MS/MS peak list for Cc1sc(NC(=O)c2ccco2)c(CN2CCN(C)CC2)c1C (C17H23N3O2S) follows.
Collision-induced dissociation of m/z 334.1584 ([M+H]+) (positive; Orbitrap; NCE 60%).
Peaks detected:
# above 30% of base peak
95.0124,101.1069,166.0319
# 5-30%
58.0648,138.0368,188.0526,206.0633
# below 5%
111.0259
